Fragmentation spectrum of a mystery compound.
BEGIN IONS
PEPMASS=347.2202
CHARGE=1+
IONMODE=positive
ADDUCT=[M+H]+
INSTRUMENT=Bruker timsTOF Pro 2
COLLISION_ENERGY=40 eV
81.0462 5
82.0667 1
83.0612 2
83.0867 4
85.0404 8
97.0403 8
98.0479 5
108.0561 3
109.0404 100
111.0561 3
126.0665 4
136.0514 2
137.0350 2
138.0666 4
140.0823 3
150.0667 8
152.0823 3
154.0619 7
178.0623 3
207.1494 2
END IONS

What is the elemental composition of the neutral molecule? C17H26N6O2
Detected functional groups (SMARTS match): amide
Top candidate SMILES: Cc1nnc(Cn2nnc(C(=O)NCC3(CC(C)C)CCC3)c2C)o1
